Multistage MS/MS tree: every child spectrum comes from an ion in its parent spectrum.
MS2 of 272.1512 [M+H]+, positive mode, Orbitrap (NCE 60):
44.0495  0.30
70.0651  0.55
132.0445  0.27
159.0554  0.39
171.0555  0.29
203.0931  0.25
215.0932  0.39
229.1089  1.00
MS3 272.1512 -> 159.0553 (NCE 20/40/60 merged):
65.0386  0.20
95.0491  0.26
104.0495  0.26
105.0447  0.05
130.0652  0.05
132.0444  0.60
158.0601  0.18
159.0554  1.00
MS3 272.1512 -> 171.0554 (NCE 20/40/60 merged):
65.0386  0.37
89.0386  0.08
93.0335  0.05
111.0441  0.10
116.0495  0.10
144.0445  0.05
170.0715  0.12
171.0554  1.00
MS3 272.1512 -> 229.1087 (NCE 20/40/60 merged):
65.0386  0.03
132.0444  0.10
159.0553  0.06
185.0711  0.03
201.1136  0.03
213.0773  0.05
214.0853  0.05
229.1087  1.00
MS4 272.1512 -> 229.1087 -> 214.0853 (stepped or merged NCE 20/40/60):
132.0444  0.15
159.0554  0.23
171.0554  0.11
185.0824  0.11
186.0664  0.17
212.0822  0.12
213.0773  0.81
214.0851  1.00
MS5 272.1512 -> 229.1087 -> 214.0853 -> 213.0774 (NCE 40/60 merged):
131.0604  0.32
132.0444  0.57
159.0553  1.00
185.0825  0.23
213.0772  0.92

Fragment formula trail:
C14H18N5O+ -(C4H11N3)-> C10H7N2O+
C14H18N5O+ -(C2H5N)-> C12H13N4O+ -(CH3)-> C11H10N4O+ -(H)-> C11H9N4O+
Question: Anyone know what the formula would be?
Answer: C14H17N5O
Question: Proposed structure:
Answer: Nc1nnc(-c2ccccc2O)cc1N1CCNCC1
Question: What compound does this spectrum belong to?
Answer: SMARCA-BD ligand 1 for Protac
